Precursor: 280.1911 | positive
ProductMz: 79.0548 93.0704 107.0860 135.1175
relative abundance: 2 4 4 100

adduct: [M+H]+
formula: C16H25NO3
fragments: 135.1175 C10H15+; 107.0860 C8H11+; 93.0704 C7H9+
name: 2-[(adamantan-1-yl)formamido]-3-methylbutanoic acid
smiles: CC(C)C(NC(=O)C12CC3CC(CC(C3)C1)C2)C(=O)O
instrument: Bruker timsTOF Pro 2
collision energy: 40 eV
ccs: 166.5
